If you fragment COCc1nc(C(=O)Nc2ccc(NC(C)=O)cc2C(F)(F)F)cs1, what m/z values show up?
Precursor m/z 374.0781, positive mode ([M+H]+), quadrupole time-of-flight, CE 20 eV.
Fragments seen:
156.012 100
201.064 9
309.072 10
322.046 10
334.066 14
342.052 25
354.072 9
374.079 14
